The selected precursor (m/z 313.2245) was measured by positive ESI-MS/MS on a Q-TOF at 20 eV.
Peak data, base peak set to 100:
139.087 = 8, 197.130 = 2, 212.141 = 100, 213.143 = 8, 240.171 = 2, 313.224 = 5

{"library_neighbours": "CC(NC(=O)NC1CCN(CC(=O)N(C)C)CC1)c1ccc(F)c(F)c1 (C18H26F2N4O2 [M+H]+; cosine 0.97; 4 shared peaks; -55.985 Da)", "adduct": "[M+H]+", "neutral_mass": "312.2161", "formula": "C15H28N4O3", "fragments": "212.141 C10H18N3O2+, 139.087 C7H11N2O+", "groups": "amide; tertiary amine; urea; piperidine", "smiles": "CN(C)C(=O)CN1CCC(NC(=O)N2CCCOCC2)CC1"}
